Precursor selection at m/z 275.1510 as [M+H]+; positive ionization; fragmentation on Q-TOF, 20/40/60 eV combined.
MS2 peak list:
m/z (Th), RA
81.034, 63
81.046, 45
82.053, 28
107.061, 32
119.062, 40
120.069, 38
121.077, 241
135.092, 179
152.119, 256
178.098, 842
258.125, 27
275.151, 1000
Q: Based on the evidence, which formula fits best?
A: C14H18N4O2
Q: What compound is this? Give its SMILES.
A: n1ccn2c1CC(CNC(=O)NCc1ccoc1)CC2
Q: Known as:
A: 1-[(furan-3-yl)methyl]-3-({5H,6H,7H,8H-imidazo[1,2-a]pyridin-7-yl}methyl)urea
